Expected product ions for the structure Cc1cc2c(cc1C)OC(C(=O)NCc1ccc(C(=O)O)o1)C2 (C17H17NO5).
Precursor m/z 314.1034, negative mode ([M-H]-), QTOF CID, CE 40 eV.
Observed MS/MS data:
mass=96.0446, height=131
mass=105.0694, height=21
mass=132.0591, height=34
mass=145.0646, height=32
mass=147.0815, height=999
mass=172.0765, height=51
mass=190.0867, height=329
Collision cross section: 184.3
